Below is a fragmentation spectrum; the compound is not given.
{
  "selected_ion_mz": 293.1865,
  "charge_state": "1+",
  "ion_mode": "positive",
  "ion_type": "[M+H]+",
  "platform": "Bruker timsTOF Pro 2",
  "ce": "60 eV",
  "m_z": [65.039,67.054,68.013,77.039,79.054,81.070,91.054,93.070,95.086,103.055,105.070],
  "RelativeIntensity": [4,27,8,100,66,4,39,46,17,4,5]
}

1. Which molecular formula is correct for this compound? C16H24N2O3
2. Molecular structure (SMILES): C1CCC2(CC1)OCCC2NC(=O)c1cc(C(C)C)no1
3. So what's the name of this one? N-{1-oxaspiro[4.5]decan-4-yl}-3-(propan-2-yl)-1,2-oxazole-5-carboxamide
